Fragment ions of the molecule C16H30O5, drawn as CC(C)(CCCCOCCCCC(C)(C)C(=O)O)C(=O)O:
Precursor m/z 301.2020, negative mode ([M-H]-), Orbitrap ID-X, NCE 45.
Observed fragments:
strong (>30%): 159.1022 301.2009
medium (5-30%): 113.0968 141.0917
